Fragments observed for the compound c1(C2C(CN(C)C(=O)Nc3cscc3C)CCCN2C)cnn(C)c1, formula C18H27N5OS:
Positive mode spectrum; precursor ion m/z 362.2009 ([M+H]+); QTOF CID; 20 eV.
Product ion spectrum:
strong (>30%): 192.1503 223.1923 362.2011
medium (5-30%): 110.0967 135.0921 180.1503 183.0595
weak (<5%): 331.1583
